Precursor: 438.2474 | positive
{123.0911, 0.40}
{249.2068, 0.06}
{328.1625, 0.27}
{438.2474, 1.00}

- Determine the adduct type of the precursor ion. [M+H]+
- Candidate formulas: C22H30F3N5O (-0.3 ppm), C25H29F2N5 (+2.3 ppm), C19H31F4N5O2 (-2.9 ppm); 35 CHNOPSFCl formulas within 5 ppm
- Assigned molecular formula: C22H30F3N5O
- MS2 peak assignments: 249.2068 C14H25N4+; 123.0911 C7H11N2+
- Suggested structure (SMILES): CC(C(=O)Nc1ccccc1C(F)(F)F)N1CCCN(Cc2nccn2C(C)C)CC1
- MS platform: Orbitrap ID-X
- Energy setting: 20% (normalized)
